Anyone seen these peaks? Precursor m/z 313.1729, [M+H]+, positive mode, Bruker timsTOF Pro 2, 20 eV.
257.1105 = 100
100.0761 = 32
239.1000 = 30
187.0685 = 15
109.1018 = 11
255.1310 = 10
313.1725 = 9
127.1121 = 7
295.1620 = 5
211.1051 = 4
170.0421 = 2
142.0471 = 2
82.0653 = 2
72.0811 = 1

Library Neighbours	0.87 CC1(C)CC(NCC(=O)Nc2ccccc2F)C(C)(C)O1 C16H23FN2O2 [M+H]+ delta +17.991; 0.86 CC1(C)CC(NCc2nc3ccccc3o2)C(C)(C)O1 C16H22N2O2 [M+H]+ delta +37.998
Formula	C16H22F2N2O2
Fragments	257.1105 C12H15F2N2O2+; 239.1000 C12H13F2N2O+; 187.0685 C8H9F2N2O+; 109.1018 C8H13+; 100.0761 C5H10NO+
Groups	amide, secondary amine, benzene ring, aryl fluoride
Smiles	CC1(C)CC(NCC(=O)Nc2cc(F)ccc2F)C(C)(C)O1
